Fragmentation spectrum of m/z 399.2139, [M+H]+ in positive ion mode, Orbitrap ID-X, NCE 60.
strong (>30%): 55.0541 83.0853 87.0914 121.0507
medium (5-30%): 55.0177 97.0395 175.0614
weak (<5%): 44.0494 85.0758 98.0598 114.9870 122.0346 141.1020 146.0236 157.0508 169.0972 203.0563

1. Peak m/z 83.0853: C6H11+
2. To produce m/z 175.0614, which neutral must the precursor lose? C12H20N2O2
3. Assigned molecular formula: C20H26N6O3
4. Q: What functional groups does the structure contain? amide, piperazine, pyrimidine
5. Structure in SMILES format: c1ccnc(-c2noc(CCC(=O)N3CCN(C(=O)C4CCCCC4)CC3)n2)n1
